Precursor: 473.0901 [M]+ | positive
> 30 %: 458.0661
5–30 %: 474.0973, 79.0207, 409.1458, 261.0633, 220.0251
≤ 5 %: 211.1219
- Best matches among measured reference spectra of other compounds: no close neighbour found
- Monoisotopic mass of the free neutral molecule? 473.0902
- Based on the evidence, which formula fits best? C22H23N3O3S3
- Formula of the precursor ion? C22H23N3O3S3+
- Fragment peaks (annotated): 458.0661 C21H20N3O3S3+
- How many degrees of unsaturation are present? 13
- Which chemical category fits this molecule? Benzenoids > Benzene and substituted derivatives > Benzenesulfonamides
- SMILES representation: CC(=O)NS(=O)(=O)c1ccc(N=c2ssc3c2-c2cc(C)ccc2N(C)C3(C)C)cc1
- Instrument: Orbitrap ID-X
- Collision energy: NCE 20
